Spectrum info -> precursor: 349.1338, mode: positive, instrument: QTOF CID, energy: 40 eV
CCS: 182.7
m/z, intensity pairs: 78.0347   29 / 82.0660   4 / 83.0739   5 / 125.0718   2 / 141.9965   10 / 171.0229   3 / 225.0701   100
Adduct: [M+H]+
Candidate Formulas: C12H23ClF2N2O5 (+0.5 ppm), C16H20N4O3S (+2.6 ppm), C10H23Cl2FN6O2 (+6.2 ppm), C11H20F4N4O2S (+6.4 ppm); 87 CHNOPSFCl formulas within 10 ppm
Formula: C16H20N4O3S
Fragments: 225.0701 C10H13N2O2S+, 141.9965 C5H4NO2S+, 83.0739 C5H9N+, 82.0660 C5H8N+, 78.0347 C5H4N+
Smiles: c1(C2CCC2)nnc(C2CCCCN2S(=O)(=O)c2cccnc2)o1
